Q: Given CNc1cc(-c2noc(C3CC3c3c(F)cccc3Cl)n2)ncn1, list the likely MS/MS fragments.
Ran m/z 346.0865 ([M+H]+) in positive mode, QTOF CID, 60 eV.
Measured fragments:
162.048 10
151.062 12
143.006 43
135.062 16
134.053 100
133.045 88
108.056 7
81.045 14
